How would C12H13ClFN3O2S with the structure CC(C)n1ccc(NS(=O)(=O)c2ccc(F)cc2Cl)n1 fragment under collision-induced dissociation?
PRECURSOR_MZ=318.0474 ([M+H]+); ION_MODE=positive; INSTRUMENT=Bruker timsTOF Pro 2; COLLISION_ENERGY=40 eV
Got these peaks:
82.040 (97) "C3H4N3+"
83.048 (100)
110.071 (11) "C5H8N3+"
124.088 (3)
125.096 (12)
128.991 (6)
144.986 (3)
175.055 (16)
176.958 (28) "C6H3ClFOS+"
181.010 (4)
183.013 (33)
192.953 (4) "C6H3ClFO2S+"
194.969 (20) "C6H5ClFO2S+"
210.024 (33)
276.001 (10) "C9H8ClFN3O2S+"
